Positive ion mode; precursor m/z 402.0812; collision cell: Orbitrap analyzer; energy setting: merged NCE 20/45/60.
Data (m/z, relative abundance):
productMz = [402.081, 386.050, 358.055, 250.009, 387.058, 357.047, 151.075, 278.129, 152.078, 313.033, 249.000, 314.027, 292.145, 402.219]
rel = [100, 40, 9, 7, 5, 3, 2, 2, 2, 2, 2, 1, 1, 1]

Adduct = [M+H]+
Formula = C19H20BrN3O2
Smiles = COc1ccc(Nc2cc(C)nc3c(C)cc(Br)c(N)c23)cc1OC
